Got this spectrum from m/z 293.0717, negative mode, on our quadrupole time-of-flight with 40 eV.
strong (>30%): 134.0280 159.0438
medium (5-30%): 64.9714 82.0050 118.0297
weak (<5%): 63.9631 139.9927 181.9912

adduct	[M-H]-
formula	C12H14N4O3S
smiles	Nc1nnc(-c2cccc(S(=O)(=O)N3CCCC3)c2)o1
name	5-[3-(pyrrolidine-1-sulfonyl)phenyl]-1,3,4-oxadiazol-2-amine
